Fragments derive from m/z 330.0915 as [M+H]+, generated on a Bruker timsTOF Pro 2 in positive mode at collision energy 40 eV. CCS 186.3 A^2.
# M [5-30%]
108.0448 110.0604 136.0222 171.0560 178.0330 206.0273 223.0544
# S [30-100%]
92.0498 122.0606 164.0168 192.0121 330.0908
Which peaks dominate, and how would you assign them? 223.0544 C10H11N2O2S+, 206.0273 C10H8NO2S+, 192.0121 C9H6NO2S+, 164.0168 C8H6NOS+, 122.0606 C7H8NO+, 110.0604 C6H8NO+, 108.0448 C6H6NO+, 92.0498 C6H6N+. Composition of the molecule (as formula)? C16H15N3O3S. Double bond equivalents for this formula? 11. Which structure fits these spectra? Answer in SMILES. COc1ccncc1CNC(=O)c1coc(-c2csc(C)n2)c1. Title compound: N-[(4-methoxypyridin-3-yl)methyl]-5-(2-methyl-1,3-thiazol-4-yl)furan-3-carboxamide.
